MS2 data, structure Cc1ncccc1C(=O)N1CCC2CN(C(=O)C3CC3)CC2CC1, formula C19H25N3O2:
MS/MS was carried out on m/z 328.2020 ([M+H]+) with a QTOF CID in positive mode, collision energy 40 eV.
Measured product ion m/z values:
69.0341	3	C4H5O+
92.0501	48	C6H6N+
120.0449	100	C7H6NO+
122.0605	8	C7H8NO+
139.1233	9	C8H15N2+
260.1763	20	C15H22N3O+
